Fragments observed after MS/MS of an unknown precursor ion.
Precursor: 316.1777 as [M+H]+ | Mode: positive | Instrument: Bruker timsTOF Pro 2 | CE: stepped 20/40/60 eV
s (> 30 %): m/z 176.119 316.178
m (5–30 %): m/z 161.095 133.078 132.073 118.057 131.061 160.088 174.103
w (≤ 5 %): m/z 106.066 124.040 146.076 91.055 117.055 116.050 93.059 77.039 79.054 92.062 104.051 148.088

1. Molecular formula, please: C16H21N5O2
2. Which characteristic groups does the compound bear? amide; aniline nitrogen; pyrrolidine
3. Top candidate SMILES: Cc1nc(C(=O)N2CCCC2c2ccc(N(C)C)nn2)c(C)o1
